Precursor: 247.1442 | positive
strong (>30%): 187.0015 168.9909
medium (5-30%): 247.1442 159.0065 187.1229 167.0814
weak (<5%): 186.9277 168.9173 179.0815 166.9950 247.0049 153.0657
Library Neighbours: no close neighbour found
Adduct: [M+H-H2O]+
Formula: C14H20N2O3
Instrument: Orbitrap ID-X
Collision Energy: NCE 20%
